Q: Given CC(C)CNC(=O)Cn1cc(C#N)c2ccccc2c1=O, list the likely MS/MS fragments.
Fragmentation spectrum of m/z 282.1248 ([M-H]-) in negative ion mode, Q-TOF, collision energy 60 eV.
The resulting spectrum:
| m/z | rel. int. | ion |
|---|---|---|
| 140.037 | 6 | C9H4N2- |
| 141.046 | 19 | C9H5N2- |
| 169.040 | 100 | C10H5N2O- |
